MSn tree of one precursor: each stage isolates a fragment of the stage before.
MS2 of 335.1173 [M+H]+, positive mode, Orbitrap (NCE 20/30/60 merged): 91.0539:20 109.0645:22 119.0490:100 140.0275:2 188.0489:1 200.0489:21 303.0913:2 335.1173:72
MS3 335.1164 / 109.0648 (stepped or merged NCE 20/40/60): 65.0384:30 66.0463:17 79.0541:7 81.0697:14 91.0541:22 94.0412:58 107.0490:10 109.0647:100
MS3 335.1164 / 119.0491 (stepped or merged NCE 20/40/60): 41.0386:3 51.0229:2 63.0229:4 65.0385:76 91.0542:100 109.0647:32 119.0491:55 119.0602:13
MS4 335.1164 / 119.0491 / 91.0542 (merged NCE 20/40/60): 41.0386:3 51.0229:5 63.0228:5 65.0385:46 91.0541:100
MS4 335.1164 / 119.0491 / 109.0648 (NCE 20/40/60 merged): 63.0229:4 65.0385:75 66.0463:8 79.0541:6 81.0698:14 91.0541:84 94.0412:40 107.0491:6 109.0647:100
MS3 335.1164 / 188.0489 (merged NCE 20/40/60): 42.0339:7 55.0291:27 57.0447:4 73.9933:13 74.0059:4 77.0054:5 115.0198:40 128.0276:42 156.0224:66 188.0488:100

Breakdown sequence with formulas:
C15H19N4O3S+, minus C7H12N4O2S gives C8H7O+, minus CO gives C7H7+
C15H19N4O3S+, minus C9H9NO gives C6H10N3O2S+
Question: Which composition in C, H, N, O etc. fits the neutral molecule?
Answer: C15H18N4O3S
Question: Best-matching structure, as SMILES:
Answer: c1(SCC(=O)OC)nnc(CNC(=O)c2cccc(C)c2)n1C
